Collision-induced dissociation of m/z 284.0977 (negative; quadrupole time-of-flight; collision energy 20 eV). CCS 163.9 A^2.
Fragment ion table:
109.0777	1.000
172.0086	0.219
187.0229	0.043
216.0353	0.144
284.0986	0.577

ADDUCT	[M-H]-
NEUTRAL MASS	285.1048
FORMULA	C14H15N5S
SMILES	N#Cc1ccc(CSc2nnnn2C2CCCC2)cc1
